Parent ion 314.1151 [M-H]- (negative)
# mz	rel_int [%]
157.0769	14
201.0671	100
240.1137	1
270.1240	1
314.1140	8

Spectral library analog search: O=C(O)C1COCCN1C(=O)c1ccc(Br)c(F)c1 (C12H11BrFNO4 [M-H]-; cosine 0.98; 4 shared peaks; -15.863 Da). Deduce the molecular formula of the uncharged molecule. C16H17N3O4. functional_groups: carboxylic acid; amide; benzene ring; morpholine; pyrazole. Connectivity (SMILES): Cc1cc(C(=O)N2CCOCC2C(=O)O)ccc1-n1cccn1. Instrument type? Bruker timsTOF Pro 2. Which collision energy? 20 eV. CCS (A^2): 181.0.
